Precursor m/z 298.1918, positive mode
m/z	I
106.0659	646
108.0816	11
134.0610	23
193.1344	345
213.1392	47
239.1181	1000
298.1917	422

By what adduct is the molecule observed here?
[M+H]+
Which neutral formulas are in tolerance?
C10H25ClFN7 (+0.4 ppm), C18H23N3O (+1.4 ppm), C8H21F2N9O (+2.7 ppm), C13H23F4N3 (+5.8 ppm); 16 CHNOPSFCl formulas within 10 ppm
Give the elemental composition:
C18H23N3O
Deduce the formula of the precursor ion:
C18H24N3O+
What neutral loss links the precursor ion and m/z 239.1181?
C3H9N
Propose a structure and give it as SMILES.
Cc1cc(NCc2cccnc2C)ccc1C(=O)NC(C)C
Instrument:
Bruker timsTOF Pro 2
Collision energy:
20 eV
Collision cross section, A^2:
184.2
